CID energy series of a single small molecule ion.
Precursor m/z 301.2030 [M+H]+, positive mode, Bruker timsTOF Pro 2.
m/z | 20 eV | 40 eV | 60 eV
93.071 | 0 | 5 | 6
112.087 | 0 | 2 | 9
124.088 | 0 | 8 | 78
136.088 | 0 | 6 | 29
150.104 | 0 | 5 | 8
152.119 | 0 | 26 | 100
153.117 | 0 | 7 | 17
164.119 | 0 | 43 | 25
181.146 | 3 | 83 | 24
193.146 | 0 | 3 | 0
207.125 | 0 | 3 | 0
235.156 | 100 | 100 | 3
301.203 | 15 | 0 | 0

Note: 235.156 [C12H19N4O+] is the top peak at low CE, replaced by 152.119 [C8H14N3+] once the energy is high.
Fragmentation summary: 235.156 C12H19N4O+; 181.146 C9H17N4+; 164.119 C9H14N3+; 153.117 C9H15NO+; 152.119 C8H14N3+; 136.088 C7H10N3+; 124.088 C6H10N3+
Elemental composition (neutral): C17H24N4O
Deduced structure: CCn1cnnc1C1CCCN(C(=O)C2CC3C=CC2C3)C1
